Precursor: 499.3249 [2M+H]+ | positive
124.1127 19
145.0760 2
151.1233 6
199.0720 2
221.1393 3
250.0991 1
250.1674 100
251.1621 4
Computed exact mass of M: 249.1590. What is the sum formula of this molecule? C12H19N5O. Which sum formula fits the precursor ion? C24H39N10O2+. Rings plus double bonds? 6. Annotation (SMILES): [nH]1cc(CNC(=O)C23CCCCC2NCC3)nn1. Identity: rac-(3aR,7aS)-N-[(1H-1,2,3-triazol-4-yl)methyl]-octahydro-1H-indole-3a-carboxamide. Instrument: Bruker timsTOF Pro 2. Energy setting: stepped 20/40/60 eV. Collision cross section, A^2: 222.2.
